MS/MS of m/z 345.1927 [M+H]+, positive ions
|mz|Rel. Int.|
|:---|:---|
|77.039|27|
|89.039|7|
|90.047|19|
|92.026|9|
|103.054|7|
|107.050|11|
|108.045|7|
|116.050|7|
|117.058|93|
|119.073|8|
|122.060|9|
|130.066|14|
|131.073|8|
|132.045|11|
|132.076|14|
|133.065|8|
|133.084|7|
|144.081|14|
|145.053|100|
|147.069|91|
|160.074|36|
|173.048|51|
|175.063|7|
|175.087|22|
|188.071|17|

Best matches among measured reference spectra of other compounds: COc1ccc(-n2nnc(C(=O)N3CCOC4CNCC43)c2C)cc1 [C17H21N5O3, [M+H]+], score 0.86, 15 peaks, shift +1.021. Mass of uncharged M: 344.1848. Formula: C18H24N4O3. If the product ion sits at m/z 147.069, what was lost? C11H18O3. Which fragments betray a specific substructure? 77.039 = phenyl. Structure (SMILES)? COc1ccc(-n2nnc(C(=O)N(C)C(C)C3CCCO3)c2C)cc1. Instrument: Bruker timsTOF Pro 2. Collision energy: 60 eV. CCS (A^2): 185.4.
